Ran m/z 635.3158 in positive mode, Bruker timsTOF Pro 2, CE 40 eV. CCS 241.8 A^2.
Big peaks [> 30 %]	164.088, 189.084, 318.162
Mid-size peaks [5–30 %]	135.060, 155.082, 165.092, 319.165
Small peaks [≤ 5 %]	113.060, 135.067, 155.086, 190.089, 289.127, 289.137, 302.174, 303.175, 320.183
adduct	[2M+H]+
formula	C17H20FN3O2
precursor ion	C34H41F2N6O4+
fragments	318.162 C17H21FN3O2+, 155.082 C7H11N2O2+, 135.060 C9H8F+
smiles	Fc1ccccc1C1(NCc2nnc(C3CCCOC3)o2)CC1
name	1-(2-fluorophenyl)-N-{[5-(oxan-3-yl)-1,3,4-oxadiazol-2-yl]methyl}cyclopropan-1-amine
